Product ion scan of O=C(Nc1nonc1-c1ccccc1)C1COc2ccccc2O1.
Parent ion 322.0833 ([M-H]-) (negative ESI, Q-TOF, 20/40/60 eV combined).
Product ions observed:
major (> 30 %)	109.0303 [C6H5O2-]
moderate (5–30 %)	93.0353 [C6H5O-]	108.0224	111.0207	121.0299 [C7H5O2-]	149.0249 [C8H5O3-]	203.0469 [C10H7N2O3-]	219.0417	322.0849 [C17H12N3O4-]
Ion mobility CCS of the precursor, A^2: 173.9
